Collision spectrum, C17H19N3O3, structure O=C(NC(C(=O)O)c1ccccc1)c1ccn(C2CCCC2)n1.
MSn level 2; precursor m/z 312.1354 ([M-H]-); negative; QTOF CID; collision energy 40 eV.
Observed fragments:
x=67.0286 y=0.050
x=95.0254 y=0.085
x=133.0786 y=0.061
x=135.0932 y=1.000
Collision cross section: 196.5
